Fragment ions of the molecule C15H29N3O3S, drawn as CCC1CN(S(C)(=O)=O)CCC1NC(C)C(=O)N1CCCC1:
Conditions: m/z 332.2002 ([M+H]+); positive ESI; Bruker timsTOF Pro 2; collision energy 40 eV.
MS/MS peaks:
(162.059, 100) (190.090, 98) (112.112, 98) (233.133, 72) (84.081, 68) (110.097, 48) (83.086, 38) (148.043, 24) (72.081, 22) (122.027, 20) (108.012, 16) (134.028, 15)
CCS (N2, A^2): 175.8
